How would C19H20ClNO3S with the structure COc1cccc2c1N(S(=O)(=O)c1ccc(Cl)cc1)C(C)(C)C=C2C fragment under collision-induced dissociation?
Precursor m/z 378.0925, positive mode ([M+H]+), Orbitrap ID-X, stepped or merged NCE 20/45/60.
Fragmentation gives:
m/z	Intensity (%)
156.081	2
161.083	3
171.080	11
173.083	25
184.034	2
188.107	100
203.130	22
378.092	13
